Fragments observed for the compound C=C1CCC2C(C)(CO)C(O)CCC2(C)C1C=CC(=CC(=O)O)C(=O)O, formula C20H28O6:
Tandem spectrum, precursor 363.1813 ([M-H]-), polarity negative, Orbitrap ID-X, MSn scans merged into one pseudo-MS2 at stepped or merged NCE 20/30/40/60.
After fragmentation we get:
low abundance [0-5%]	43.0187 [C2H3O-] 69.0344 [C4H5O-] 211.1485 [C16H19-] 275.2000 [C18H27O2-]
less abundant [5-30%]	57.0344 [C3H5O-] 83.0501 [C5H7O-]
abundant [30-100%]	319.1893 [C19H27O4-] 363.1784 [C20H27O6-]
